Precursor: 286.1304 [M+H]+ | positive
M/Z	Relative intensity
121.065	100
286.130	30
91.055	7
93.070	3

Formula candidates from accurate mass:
C14H15N5O2 (+1.9 ppm), C11H16FN5O3 (-2.1 ppm), C10H23NO6S (-5.2 ppm), C11H21F2NO3S (+7.4 ppm); 21 CHNOPSFCl formulas within 10 ppm
Neutral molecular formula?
C14H15N5O2
Which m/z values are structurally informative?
91.055 = benzyl/tropylium
Structure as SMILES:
COc1ccccc1CN(C)c1nc(=O)c2cn[nH]c2[nH]1
MS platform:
Bruker timsTOF Pro 2
CE:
20 eV
Collision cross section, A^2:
162.8
